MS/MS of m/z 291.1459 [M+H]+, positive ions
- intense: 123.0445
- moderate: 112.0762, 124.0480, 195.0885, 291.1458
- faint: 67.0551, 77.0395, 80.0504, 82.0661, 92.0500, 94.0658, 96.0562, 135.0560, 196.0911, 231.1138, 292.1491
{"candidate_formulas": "C9H21F3N4OS (-0.7 ppm), C11H19FN4O4 (-1.4 ppm), C14H18N4O3 (+2.5 ppm), C12H23N2O4P (-3.2 ppm); 19 CHNOPSFCl formulas within 10 ppm", "formula": "C14H18N4O3", "smiles": "O(C)C1CN(C(=O)c2oc(C)cc2C)CC1c1c[nH]nn1", "name": "4-[(3S,4S)-1-(3,5-dimethylfuran-2-carbonyl)-4-methoxypyrrolidin-3-yl]-1H-1,2,3-triazole", "instrument": "Bruker timsTOF Pro 2", "collision_energy": "stepped 20/40/60 eV", "ccs": "165.5"}
